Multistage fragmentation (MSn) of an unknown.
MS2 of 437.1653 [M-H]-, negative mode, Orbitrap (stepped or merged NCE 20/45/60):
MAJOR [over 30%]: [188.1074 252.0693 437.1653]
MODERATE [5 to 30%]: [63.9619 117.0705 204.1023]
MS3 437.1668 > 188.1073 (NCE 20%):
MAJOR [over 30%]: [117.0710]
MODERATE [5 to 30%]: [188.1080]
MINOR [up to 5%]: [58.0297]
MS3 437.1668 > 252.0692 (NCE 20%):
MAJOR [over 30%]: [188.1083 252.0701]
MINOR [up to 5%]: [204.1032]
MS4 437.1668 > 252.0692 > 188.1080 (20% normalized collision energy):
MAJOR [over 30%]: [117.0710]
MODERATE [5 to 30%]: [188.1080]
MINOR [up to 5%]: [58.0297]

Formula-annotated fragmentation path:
C23H25N4O3S- -(C11H11N3O2S)-> C12H14NO-
C23H25N4O3S- -(C11H11N3)-> C12H14NO3S- -(O2S)-> C12H14NO-
formula	C23H26N4O3S
smiles	CC(=O)N1CCc2ccc(S(=O)(=O)Nc3cc(-c4cc(C)cc(C)c4)[nH]n3)cc2CC1
